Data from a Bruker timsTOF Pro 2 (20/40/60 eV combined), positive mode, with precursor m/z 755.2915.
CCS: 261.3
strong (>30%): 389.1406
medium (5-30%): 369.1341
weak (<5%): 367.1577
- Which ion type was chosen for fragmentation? [2M+Na]+
- Molecule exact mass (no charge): 366.1503
- Composition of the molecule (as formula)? C17H20F2N4O3
